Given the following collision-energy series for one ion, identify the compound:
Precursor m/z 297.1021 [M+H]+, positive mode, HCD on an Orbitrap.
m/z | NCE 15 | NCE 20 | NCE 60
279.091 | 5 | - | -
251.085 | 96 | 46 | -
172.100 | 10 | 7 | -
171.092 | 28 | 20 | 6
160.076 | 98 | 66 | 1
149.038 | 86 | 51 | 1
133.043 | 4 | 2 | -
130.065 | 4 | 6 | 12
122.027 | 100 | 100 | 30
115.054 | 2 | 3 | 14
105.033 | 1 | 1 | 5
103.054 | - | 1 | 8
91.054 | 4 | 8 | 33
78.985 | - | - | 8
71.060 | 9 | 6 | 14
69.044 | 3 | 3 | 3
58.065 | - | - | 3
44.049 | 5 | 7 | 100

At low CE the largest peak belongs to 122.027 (C3H8NO2S+); by high CE, 44.049 (C2H6N+) is largest.
fragments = 171.092 C11H11N2+; 122.027 C3H8NO2S+; 91.054 C7H7+; 44.049 C2H6N+
formula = C12H16N4O3S
smiles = CS(=O)(=O)NCCn1cc(C(O)c2ccccc2)nn1
